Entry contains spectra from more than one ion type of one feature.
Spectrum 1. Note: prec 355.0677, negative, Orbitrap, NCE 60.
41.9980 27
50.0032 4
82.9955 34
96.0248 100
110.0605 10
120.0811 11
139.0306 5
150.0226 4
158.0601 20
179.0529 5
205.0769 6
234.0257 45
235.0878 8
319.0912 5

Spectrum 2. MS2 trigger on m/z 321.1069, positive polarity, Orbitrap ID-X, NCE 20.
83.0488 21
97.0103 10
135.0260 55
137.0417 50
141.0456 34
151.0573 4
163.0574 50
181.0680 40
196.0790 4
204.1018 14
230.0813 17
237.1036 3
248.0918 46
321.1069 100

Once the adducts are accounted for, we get 320.0983 from 355.0677 as [M+Cl]-, 320.0996 from 321.1069 as [M+H]+.
Q: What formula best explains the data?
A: C16H17FN2O2S
Q: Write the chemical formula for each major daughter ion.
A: from the [M+H]+ precursor, 181.0680 C10H13OS+; 163.0574 C10H11S+; 141.0456 C6H6FN2O+; 137.0417 C8H9S+; 135.0260 C8H7S+
Q: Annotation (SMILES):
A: c1ncc(F)cc1C(=O)NC(c1cccs1)C1CCOCC1
